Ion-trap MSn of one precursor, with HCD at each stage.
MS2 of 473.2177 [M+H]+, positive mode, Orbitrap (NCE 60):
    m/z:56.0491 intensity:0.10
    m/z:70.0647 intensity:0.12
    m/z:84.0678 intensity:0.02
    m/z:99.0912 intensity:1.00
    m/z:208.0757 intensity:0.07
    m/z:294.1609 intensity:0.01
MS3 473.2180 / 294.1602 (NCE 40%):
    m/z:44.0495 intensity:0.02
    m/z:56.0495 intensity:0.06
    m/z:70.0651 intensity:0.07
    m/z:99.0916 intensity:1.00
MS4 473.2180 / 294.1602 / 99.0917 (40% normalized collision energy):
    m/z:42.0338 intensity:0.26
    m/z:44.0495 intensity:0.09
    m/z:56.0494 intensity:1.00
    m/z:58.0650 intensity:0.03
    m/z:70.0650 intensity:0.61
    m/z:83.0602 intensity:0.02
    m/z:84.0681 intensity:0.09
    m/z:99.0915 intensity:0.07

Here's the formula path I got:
C27H29N4O4+, minus C9H9NO3 gives C18H20N3O+, minus C13H9NO gives C5H11N2+
- Empirical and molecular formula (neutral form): C27H28N4O4
- Structural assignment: COc1ccc(NC(=O)N2CCN(Cc3nc4cc(-c5ccccc5)ccc4o3)CC2)c(OC)c1
